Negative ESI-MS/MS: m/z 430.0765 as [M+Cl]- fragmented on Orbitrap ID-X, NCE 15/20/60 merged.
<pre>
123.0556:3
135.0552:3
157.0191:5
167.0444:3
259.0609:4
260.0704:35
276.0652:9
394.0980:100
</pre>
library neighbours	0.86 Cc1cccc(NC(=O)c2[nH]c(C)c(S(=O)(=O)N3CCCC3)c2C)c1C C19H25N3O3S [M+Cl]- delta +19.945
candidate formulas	C9H24ClFN7O3PS (-0.1 ppm), C18H22ClN3O3S (+0.1 ppm), C12H23ClN7O2PS (+2.8 ppm), C14H20F6NO3P (-3.5 ppm); 82 CHNOPSFCl formulas within 5 ppm
formula	C18H22ClN3O3S
class	Organic acids and derivatives > Carboxylic acids and derivatives > Carboxylic acid derivatives
smiles	Cc1[nH]c(C(=O)NCc2ccccc2Cl)c(C)c1S(=O)(=O)N1CCCC1
name	N-[(2-CHLOROPHENYL)METHYL]-3,5-DIMETHYL-4-(PYRROLIDINE-1-SULFONYL)-1H-PYRROLE-2-CARBOXAMIDE
